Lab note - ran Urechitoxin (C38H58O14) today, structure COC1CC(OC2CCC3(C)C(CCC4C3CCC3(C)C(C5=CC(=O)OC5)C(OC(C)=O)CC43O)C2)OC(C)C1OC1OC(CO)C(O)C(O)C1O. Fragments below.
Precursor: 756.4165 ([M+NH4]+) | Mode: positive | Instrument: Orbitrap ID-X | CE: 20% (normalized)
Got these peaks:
- dominant (>30%): 433.2589 [C25H37O6+], 373.2378 [C23H33O4+], 145.0863 [C7H13O3+], 113.0599 [C6H9O2+]
- intermediate (5-30%): 355.2276 [C23H31O3+], 145.0500 [C6H9O4+], 95.0493 [C6H7O+]
- minor (<5%): 337.2163 [C23H29O2+]
